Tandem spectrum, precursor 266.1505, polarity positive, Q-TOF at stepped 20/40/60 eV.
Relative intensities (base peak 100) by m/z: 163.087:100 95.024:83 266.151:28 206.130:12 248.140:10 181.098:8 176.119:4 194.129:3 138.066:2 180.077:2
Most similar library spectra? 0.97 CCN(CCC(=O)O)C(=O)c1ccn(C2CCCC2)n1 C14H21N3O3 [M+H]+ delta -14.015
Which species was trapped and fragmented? [M+H]+
Mass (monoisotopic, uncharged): 265.1426
Which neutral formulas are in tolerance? C10H20FN3O4 (-2.1 ppm), C13H19N3O3 (+2.2 ppm), C12H24ClNO3 (-4.7 ppm); 10 CHNOPSFCl formulas within 10 ppm
What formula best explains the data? C13H19N3O3
Identify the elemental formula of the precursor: C13H20N3O3+
Which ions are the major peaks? 248.140 C13H18N3O2+, 206.130 C11H16N3O+, 176.119 C10H14N3+, 163.087 C9H11N2O+, 95.024 C4H3N2O+
What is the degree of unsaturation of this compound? 6
Canonical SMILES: CN(CCC(=O)O)C(=O)c1ccn(C2CCCC2)n1
What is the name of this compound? 3-[1-(1-cyclopentyl-1H-pyrazol-3-yl)-N-methylformamido]propanoic acid
